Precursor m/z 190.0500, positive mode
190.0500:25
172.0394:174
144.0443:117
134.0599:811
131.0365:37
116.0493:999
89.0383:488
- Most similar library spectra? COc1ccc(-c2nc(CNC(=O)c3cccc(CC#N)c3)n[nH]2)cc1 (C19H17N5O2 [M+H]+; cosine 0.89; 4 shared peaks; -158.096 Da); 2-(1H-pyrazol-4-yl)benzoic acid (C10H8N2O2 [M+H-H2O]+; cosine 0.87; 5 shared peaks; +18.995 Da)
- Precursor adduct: [M+H]+
- Formula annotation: C10H7NO3
- Deduce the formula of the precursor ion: C10H8NO3+
- Fragment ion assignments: 172.0394 C10H6NO2+; 144.0443 C9H6NO+; 116.0493 C8H6N+
- Moieties: carboxylic acid; phenol; benzene ring; pyridine
- Annotated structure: O=C(O)c1ccc2cccnc2c1O
- Instrument: Orbitrap ID-X
- CE: 60% (normalized)
